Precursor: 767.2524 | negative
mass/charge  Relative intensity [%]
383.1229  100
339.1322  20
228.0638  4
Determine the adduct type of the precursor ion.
[2M-H]-
Formula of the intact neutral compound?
C18H19F3N2O4
What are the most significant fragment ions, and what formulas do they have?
383.1229 C18H18F3N2O4-
MS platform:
Bruker timsTOF Pro 2
Which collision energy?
20/40/60 eV combined
CCS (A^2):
258.6
